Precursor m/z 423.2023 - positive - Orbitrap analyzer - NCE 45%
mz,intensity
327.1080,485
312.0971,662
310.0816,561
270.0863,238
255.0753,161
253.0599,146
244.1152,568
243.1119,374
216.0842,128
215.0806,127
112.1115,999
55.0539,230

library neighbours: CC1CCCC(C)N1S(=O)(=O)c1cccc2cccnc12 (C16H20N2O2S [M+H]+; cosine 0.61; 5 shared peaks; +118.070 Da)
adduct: [M+H]+
formula: C23H26N4O4
name: N-CYCLOHEPTYL-1-(4-METHOXYPHENYL)-3-METHYL-2,4-DIOXO-1H,2H,3H,4H-PYRIDO[2,3-D]PYRIMIDINE-6-CARBOXAMIDE
smiles: n1(C)c(=O)c2cc(C(=O)NC3CCCCCC3)cnc2n(-c2ccc(OC)cc2)c1=O
